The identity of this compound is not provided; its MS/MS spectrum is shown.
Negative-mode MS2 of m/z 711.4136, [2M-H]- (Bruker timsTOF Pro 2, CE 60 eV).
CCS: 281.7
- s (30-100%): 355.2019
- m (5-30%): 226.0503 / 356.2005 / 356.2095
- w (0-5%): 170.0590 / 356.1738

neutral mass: 356.2100
precursor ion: C42H55N4O6-
fragments: 355.2019 C21H27N2O3-; 226.0503 C13H8NO3-
formula: C21H28N2O3
rdbe: 9
groups: amide; phenol; benzene ring; pyridine
smiles: CCC(CC)CN(CC)C(=O)c1cc(-c2ccc(O)cc2)c(C)[nH]c1=O
